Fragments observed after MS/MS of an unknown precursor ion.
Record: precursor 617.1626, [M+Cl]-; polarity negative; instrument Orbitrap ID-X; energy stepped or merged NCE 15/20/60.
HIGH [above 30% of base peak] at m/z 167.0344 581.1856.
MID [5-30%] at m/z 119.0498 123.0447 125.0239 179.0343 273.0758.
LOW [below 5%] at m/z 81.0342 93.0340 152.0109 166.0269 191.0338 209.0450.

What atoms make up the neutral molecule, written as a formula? C27H34O14
Suggested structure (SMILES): c1(CCC(=O)c2c(O)cc(OC3OC(CO)C(O)C(O)C3OC3OC(C)C(O)C(O)C3O)cc2O)ccc(O)cc1
What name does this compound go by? naringin dihydrochalcone
